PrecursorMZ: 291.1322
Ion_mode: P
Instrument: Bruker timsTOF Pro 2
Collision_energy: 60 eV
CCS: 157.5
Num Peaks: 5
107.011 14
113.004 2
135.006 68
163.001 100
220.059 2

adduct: [M+H]+
formula: C13H17F3N2O2
smiles: CN(CCN1CCCC1)C(=O)c1ccoc1C(F)(F)F
